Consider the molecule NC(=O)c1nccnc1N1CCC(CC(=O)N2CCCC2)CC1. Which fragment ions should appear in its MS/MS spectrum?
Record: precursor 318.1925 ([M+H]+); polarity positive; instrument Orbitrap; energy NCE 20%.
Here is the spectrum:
151.0613, 5 C6H7N4O+
168.1384, 4 C10H18NO+
180.1384, 79 C11H18NO+
188.0820, 25 C10H10N3O+
230.0925, 4 C12H12N3O2+
283.1557, 6 C16H19N4O+
301.1661, 50 C16H21N4O2+
318.1925, 100 C16H24N5O2+
